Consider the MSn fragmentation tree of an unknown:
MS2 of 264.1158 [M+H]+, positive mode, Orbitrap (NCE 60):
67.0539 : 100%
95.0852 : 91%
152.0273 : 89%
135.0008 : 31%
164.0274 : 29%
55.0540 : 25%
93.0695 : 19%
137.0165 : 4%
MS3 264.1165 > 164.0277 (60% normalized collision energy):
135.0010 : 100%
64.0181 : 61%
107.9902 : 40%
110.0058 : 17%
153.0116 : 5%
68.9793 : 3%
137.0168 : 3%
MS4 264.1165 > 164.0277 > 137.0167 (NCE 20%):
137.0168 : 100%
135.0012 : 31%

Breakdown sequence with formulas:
C13H18N3OS+ -(C6H12O)-> C7H6N3S+ -(CHN)-> C6H5N2S+
FORMULA	C13H17N3OS
SMILES	OC1(CNc2ncnc3sccc23)CCCCC1
